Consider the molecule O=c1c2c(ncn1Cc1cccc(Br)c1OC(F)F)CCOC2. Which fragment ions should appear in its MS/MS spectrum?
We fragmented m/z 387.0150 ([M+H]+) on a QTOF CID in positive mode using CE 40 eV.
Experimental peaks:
High, 30-100%	234.957 [C8H6BrF2O+], 186.957, 184.960 [C7H6BrO+], 168.965 [C7H6Br+]
Mid, 5-30%	124.040, 108.037
Low, 0-5%	196.970, 151.050 [C7H7N2O2+], 107.029, 90.046
